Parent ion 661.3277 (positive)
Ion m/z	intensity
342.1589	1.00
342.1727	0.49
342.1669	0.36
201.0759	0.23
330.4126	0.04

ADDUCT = [2M+Na]+
FORMULA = C17H22FN3O2
PRECURSOR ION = C34H44F2N6NaO4+
FRAGMENTS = 342.1589 C17H22FN3NaO2+
INSTRUMENT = Bruker timsTOF Pro 2
COLLISION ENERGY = 60 eV
CCS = 240.6
